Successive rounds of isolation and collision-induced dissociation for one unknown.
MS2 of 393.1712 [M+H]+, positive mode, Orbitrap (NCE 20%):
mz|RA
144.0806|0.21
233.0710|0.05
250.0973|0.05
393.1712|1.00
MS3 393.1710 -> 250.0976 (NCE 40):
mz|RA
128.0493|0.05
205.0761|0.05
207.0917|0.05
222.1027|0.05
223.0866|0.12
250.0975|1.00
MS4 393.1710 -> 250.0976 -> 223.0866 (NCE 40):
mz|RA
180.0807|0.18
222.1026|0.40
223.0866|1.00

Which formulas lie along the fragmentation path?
C25H21N4O+ -(C10H9N)-> C15H12N3O+ -(CHN)-> C14H11N2O+
Best-fit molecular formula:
C25H20N4O
Chemotaxonomic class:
Quinolines and derivatives / Quinoline carboxamides
Canonical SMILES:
O=C(NCCc1c[nH]c2ccccc12)c1cc(-c2cccnc2)nc2ccccc12
